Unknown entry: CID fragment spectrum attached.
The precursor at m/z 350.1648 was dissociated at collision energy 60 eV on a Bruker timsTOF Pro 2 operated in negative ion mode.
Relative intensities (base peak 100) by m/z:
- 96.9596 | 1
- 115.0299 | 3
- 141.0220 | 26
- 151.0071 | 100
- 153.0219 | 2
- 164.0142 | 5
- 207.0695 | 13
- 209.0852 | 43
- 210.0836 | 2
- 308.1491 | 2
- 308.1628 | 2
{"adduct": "[M-H]-", "formula": "C18H26ClN3O2", "smiles": "CC(=O)NC(C(=O)Nc1cc(Cl)ccc1N1CCCCC1)C(C)C"}
